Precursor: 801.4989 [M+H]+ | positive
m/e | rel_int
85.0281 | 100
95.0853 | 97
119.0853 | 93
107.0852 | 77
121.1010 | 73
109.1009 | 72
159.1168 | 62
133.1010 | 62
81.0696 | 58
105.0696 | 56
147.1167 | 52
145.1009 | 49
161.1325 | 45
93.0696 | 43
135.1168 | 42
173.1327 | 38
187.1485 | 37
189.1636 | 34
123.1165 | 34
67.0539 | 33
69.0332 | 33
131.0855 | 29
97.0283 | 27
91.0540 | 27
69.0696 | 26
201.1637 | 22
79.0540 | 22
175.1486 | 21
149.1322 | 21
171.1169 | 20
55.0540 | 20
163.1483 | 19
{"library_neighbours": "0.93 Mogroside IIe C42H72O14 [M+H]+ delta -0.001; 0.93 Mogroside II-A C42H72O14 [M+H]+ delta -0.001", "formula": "C42H72O14", "fragments": "159.1168 C12H15+, 133.1010 C10H13+, 121.1010 C9H13+, 119.0853 C9H11+, 109.1009 C8H13+, 107.0852 C8H11+, 95.0853 C7H11+, 85.0281 C4H5O2+", "class": "Steroidal glycosides", "name": "Mogroside II-A2", "smiles": "C(C)(CCC(O)C(C)(C)O)C1CCC2(C)C3CC=C4C(CCC(OC5OC(COC6OC(CO)C(O)C(O)C6O)C(O)C(O)C5O)C4(C)C)C3(C)C(O)CC12C", "instrument": "Orbitrap ID-X", "collision_energy": "60% (normalized)"}
